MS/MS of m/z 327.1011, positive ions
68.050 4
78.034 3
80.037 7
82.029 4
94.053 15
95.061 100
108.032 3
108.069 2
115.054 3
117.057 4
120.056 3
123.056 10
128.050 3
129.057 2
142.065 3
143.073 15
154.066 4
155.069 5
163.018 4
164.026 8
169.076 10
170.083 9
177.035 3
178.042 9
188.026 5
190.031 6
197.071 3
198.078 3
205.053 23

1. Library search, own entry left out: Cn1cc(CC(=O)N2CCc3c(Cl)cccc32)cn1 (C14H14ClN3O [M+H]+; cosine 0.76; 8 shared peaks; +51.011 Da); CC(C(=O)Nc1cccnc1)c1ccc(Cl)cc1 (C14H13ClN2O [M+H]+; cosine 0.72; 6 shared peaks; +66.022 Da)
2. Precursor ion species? [M+H]+
3. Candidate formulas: C17H15ClN4O (+1.2 ppm), C10H14N8O3S (+8.8 ppm), C16H20FO2PS (+10.0 ppm); 80 CHNOPSFCl formulas within 10 ppm
4. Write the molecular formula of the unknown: C17H15ClN4O
5. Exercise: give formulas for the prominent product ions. 205.053 C11H10ClN2+, 143.073 C10H9N+, 123.056 C6H7N2O+, 95.061 C5H7N2+, 94.053 C5H6N2+
6. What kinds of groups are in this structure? amide; benzene ring; indole; aryl chloride
7. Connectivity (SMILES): Cc1cc(C(=O)N2CCn3c(cc4cc(Cl)ccc43)C2)cnn1
8. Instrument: Bruker timsTOF Pro 2
9. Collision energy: 60 eV
10. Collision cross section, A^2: 184.4
